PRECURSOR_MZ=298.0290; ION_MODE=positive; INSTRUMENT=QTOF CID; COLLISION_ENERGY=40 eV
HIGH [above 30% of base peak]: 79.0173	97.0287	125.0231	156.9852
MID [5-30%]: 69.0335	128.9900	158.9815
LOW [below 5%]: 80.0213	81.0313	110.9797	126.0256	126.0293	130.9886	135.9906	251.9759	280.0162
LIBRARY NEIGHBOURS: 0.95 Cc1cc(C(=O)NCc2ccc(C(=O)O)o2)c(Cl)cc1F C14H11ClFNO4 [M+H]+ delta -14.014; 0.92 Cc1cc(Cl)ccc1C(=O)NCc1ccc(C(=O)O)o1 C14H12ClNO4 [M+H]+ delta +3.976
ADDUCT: [M+H]+
NEUTRAL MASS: 297.0204
FORMULA: C13H9ClFNO4
SMILES: O=C(O)c1ccc(CNC(=O)c2cccc(F)c2Cl)o1
